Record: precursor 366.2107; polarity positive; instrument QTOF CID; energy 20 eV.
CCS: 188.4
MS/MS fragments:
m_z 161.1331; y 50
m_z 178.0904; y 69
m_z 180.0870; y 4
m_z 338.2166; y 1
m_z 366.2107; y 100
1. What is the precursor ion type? [M+H]+
2. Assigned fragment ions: 178.0904 C7H16NO2S+; 161.1331 C12H17+
3. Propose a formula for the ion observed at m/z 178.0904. C7H16NO2S+
4. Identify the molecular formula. C20H31NO3S
5. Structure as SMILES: CCS(=O)(=O)C1CCN(C(=O)C(C)c2cccc(CC(C)C)c2)CC1
6. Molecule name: 1-[4-(ethanesulfonyl)piperidin-1-yl]-2-[3-(2-methylpropyl)phenyl]propan-1-one
